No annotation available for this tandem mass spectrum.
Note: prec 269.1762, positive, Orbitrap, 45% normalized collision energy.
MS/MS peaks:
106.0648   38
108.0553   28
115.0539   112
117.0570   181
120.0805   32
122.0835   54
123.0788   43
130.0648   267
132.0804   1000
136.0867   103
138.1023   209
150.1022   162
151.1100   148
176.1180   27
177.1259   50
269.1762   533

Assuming [M+H]+, what neutral mass results? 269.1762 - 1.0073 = 268.1689 Da.
5 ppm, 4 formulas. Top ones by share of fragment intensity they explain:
C16H20N4 +0.5 ppm, 100%
C12H25FO5 +1.2 ppm, 0%
C8H24N6O2S +2.9 ppm, 0%
C13H21FN4O -3.8 ppm, 85%
Note: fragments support C16H20N4 best. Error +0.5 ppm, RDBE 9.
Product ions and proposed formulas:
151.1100 C8H13N3+, loss of C8H8N
150.1022 C8H12N3+, loss of C8H9N
138.1023 C7H12N3+, loss of C9H9N
132.0804 C9H10N+, loss of C7H11N3
130.0648 C9H8N+, loss of C7H13N3
117.0570 C8H7N+, loss of C8H14N3
115.0539 C9H7+, loss of C7H14N4
Structural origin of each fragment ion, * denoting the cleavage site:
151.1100 *CN(*)c1cc(C(C)C)ncn1
150.1022 *CN(*)c1cc(C(C)C)ncn1
138.1023 *N(*)c1cc(C(C)C)ncn1
132.0804 *CCCC(*)c1cccnc1
This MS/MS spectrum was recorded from CC(C)c1cc(N2CCCC2c2cccnc2)ncn1, which has the formula C16H20N4.
